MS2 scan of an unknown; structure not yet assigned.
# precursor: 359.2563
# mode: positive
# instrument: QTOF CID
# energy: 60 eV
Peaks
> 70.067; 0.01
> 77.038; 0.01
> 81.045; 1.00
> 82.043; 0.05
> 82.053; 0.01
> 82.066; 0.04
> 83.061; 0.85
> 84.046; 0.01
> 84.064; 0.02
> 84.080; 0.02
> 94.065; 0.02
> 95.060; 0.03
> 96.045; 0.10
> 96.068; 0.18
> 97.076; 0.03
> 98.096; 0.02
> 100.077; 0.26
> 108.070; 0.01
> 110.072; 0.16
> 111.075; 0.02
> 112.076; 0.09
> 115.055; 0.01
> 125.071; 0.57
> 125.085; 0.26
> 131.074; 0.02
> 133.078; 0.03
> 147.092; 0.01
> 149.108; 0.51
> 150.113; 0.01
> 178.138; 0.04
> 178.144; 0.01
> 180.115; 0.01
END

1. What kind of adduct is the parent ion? [M+H]+
2. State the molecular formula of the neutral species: C19H30N6O
3. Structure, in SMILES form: CN1CCOC(CNCc2ccnn2C2CCCC2)C1c1cncn1C
